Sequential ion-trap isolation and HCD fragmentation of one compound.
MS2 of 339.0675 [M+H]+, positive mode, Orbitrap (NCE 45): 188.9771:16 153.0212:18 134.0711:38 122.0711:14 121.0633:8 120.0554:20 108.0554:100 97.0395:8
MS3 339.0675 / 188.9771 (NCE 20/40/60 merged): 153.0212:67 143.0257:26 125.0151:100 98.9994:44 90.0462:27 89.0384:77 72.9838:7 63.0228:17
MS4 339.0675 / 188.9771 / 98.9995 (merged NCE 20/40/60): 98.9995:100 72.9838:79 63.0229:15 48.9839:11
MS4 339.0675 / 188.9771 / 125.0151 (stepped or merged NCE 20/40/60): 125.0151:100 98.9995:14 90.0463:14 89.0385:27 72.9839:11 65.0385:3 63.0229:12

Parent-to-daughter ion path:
C14H16ClN4O2S+, minus C7H10N4 gives C7H6ClO2S+, minus O2S gives C7H6Cl+
Deduce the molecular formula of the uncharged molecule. C14H15ClN4O2S. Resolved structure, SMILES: Cc1ccc(S(=O)(=O)NC2CN(c3cnccn3)C2)cc1Cl.
